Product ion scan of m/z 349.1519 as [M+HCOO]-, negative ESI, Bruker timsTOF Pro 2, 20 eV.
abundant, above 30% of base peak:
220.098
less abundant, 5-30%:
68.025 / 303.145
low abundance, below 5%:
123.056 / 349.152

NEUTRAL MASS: 304.1535
CANDIDATE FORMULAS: C7H22ClFN8O2 (-0.4 ppm), C15H20N4O3 (+0.5 ppm), C12H24ClF3N2O (+2.5 ppm), C15H20F4N2 (-8.4 ppm); 21 CHNOPSFCl formulas within 10 ppm
FORMULA: C15H20N4O3
PRECURSOR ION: C16H21N4O5-
FRAGMENTS: 303.145 C15H19N4O3-; 220.098 C12H14NO3-; 68.025 C2H2N3-
SMILES: CC(C)c1occc1C(=O)N1CCC(O)(Cn2ccnn2)C1
